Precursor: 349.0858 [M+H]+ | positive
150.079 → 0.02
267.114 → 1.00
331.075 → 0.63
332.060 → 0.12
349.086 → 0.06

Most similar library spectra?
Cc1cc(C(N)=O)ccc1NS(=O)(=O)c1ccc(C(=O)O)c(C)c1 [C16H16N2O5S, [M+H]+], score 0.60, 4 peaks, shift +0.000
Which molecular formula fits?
C16H16N2O5S
Neutral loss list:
H3N (ammonia) to 332.060; H2O (water) to 331.075
Identify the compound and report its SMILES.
Cc1cc(S(=O)(=O)N(C)c2ccc(C(N)=O)cc2)ccc1C(=O)O
Instrument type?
Bruker timsTOF Pro 2
Which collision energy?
20 eV
Collision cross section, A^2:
175.7
